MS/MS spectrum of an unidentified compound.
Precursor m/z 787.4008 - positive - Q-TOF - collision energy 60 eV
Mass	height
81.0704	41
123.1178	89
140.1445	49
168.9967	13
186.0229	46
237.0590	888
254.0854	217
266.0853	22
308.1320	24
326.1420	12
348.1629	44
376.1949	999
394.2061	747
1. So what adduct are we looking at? [2M+H]+
2. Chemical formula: C21H31NO4S
3. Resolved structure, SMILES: O=C(NCC1(CCO)CCCCC1)c1ccc(S(=O)(=O)C2CCCC2)cc1
